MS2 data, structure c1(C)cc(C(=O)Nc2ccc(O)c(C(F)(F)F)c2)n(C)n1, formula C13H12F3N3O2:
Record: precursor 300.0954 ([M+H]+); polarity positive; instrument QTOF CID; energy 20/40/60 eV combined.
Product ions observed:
• 97.077;24 <C5H9N2+>
• 123.056;19 <C6H7N2O+>
• 128.031;14 <C6H4F2N+>
• 156.026;12 <C7H4F2NO+>
• 176.032;3 <C7H5F3NO+>
• 184.021;8 <C8H4F2NO2+>
• 280.090;26 <C13H12F2N3O2+>
• 300.097;100 <C13H13F3N3O2+>
Ion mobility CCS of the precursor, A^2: 170.6
